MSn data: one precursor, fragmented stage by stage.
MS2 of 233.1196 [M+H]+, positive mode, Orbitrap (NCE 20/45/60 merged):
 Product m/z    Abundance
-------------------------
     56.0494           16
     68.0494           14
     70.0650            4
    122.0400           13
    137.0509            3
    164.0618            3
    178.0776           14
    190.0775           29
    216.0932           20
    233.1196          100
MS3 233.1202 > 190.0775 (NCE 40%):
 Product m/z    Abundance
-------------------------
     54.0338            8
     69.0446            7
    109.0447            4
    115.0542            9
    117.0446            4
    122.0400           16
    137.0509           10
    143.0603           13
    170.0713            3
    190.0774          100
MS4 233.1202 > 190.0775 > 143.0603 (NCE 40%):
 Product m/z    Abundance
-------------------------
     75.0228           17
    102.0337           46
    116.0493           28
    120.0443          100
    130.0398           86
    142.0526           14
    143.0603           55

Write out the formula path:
C12H14FN4+ -(C2H5N)-> C10H9FN3+ -(CH2FN)-> C9H7N2+
1. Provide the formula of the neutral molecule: C12H13FN4
2. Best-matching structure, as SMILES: NC1CCc2nnc(-c3ccccc3F)n2C1
